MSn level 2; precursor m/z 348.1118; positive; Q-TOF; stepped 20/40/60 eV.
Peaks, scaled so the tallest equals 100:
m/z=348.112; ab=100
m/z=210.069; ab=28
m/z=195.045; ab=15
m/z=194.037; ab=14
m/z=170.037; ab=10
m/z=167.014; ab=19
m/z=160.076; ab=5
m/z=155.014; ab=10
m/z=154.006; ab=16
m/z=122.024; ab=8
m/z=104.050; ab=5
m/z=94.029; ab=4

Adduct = [M+H]+
Neutral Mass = 347.1037
Formula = C17H18ClN3O3
Fragments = 210.069 C11H13ClNO+; 194.037 C10H9ClNO+; 170.037 C8H9ClNO+; 154.006 C7H5ClNO+; 122.024 C6H4NO2+
Rdbe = 10
Smiles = COc1ccc(Cl)cc1N1CCC(NC(=O)c2cc[nH]c(=O)c2)C1
